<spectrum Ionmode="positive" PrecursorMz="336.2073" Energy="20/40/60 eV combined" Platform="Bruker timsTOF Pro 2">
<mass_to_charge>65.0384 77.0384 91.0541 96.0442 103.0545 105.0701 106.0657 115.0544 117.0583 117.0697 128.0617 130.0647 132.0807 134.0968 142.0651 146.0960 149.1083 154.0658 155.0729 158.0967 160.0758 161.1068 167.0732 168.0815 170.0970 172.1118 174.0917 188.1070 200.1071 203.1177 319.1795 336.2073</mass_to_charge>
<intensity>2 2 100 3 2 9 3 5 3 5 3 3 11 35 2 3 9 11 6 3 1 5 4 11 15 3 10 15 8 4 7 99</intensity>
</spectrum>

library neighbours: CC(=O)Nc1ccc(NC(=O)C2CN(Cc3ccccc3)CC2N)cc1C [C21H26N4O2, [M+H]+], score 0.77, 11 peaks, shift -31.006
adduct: [M+H]+
formula: C21H25N3O
smiles: NC1CN(Cc2ccccc2)CC1C(=O)N1CCc2ccccc2C1
